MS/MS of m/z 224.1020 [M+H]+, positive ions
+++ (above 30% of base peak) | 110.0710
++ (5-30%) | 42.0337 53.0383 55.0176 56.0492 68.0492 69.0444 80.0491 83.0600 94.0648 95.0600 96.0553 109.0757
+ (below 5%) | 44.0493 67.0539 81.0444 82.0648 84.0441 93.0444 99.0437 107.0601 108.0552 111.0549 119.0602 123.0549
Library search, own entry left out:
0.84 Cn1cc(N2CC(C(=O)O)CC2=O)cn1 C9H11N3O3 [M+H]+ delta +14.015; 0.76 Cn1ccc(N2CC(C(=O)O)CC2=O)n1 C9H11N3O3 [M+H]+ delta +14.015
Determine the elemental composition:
C10H13N3O3
Structure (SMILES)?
C1(=O)CCC(C(=O)O)CN1c1cnn(C)c1
MS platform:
Orbitrap ID-X
Collision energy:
60% (normalized)
